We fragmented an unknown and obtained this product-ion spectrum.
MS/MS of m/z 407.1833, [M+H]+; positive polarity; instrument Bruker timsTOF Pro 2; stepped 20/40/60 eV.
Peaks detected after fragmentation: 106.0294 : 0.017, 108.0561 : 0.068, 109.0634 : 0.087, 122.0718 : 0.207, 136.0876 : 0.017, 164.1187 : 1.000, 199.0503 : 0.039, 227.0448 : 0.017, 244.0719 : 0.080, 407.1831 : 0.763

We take [M+H]+, so the intact neutral weighs 407.1833 - 1.0073 = 406.1760 Da.
Considering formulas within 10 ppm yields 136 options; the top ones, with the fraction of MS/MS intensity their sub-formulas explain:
C16H25F3N6OS -0.6 ppm, 100%
C18H23FN6O4 -1.1 ppm, 100%
C21H22N6O3 +1.7 ppm, 100%
C19H27N4O4P -2.4 ppm, 100%
Result: C21H22N6O3 (+1.7 ppm, RDBE 14). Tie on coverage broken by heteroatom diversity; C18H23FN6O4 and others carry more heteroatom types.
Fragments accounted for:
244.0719 C12H10N3O3+, loss of C9H13N3
199.0503 C11H7N2O2+, loss of C10H16N4O
164.1187 C9H14N3+, loss of C12H9N3O3
122.0718 C6H8N3+, loss of C15H15N3O3
108.0561 C5H6N3+, loss of C16H17N3O3
Identified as Cc1noc2nc(-c3ccco3)cc(C(=O)NCCc3nnc4n3CCCCC4)c12 (molecular formula C21H22N6O3).
